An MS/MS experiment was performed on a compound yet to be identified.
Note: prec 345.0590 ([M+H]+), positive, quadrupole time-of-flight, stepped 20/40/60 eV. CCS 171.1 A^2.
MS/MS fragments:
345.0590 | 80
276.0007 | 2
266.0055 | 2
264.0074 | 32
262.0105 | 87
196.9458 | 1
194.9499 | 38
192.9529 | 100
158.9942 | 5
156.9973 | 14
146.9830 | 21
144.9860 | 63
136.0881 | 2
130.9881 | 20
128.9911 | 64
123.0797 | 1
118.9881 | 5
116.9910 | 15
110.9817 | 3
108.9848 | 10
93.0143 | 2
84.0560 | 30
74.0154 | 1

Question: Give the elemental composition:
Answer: C13H14ClFN4O2S
Question: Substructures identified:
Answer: sulfonamide; benzene ring; pyrrolidine; aryl fluoride; aryl chloride
Question: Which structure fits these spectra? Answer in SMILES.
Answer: Cn1cnnc1C1CCCN1S(=O)(=O)c1ccc(Cl)cc1F
